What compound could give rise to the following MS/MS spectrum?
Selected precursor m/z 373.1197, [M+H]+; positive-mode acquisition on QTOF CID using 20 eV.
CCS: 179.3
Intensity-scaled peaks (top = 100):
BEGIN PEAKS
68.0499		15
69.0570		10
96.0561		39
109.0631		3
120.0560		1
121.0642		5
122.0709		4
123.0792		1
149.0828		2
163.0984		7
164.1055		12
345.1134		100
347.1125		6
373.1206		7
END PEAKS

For [M+H]+ the neutral molecule weighs 373.1197 - 1.0073 = 372.1124.
Accurate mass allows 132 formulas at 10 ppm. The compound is C15H16N8O2S (+2.0 ppm, 12 rings plus double bonds).
Top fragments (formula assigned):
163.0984 C8H11N4+, loss of C7H6N4O2S
122.0709 C6H8N3+, loss of C9H9N5O2S
96.0561 C4H6N3+, loss of C11H11N5O2S
69.0570 C4H7N+, loss of C11H10N7O2S
68.0499 C4H6N+, loss of C11H11N7O2S
Conclusion: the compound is n1ccnc(N2CCN(S(=O)(=O)c3cccc(-n4cnnn4)c3)CC2)c1, formula C15H16N8O2S.
